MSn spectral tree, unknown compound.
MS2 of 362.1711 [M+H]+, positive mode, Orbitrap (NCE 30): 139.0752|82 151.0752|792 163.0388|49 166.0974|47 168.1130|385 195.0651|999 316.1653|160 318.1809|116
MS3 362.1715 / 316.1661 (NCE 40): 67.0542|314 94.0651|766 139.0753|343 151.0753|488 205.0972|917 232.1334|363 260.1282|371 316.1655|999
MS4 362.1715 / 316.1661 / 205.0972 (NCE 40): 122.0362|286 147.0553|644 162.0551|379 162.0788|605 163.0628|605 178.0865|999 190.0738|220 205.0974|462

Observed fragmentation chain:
C18H24N3O5+, minus CH2O2 gives C17H22N3O3+
1. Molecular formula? C18H23N3O5
2. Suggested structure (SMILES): COc1cc(OC)cc(C(C(=O)O)N2CCCC(c3nc(C)no3)C2)c1
